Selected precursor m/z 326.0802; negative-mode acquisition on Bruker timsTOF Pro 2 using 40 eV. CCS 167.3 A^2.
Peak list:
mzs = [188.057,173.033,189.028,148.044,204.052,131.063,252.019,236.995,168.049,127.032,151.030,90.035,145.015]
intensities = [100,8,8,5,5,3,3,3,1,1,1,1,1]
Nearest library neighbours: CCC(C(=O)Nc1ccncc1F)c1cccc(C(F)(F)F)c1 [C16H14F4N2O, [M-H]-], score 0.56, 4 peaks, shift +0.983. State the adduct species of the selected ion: [M-H]-. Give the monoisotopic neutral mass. 327.0864. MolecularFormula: C11H16F3N3O3S. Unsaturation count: 4. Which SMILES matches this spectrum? CCNc1ncc(S(=O)(=O)N(C)CCO)cc1C(F)(F)F. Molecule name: 6-(ethylamino)-N-(2-hydroxyethyl)-N-methyl-5-(trifluoromethyl)pyridine-3-sulfonamide.
